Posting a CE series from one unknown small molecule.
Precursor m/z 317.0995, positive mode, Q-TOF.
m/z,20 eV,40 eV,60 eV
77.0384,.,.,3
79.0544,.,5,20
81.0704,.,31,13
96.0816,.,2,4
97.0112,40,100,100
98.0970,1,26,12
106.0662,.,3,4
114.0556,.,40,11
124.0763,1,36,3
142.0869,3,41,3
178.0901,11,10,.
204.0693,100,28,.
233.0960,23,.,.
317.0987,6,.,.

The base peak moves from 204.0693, C8H14NO3S+, at the lowest energy to 97.0112, C5H5S+, at the highest.
adduct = [M+H]+
fragments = 233.0960 C9H17N2O3S+, 204.0693 C8H14NO3S+, 178.0901 C7H16NO2S+, 124.0763 C7H10NO+, 98.0970 C6H12N+, 97.0112 C5H5S+, 81.0704 C6H9+, 79.0544 C6H7+
formula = C13H20N2O3S2
smiles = CS(=O)(=O)C1CCCN(C(=O)NCc2cccs2)CC1
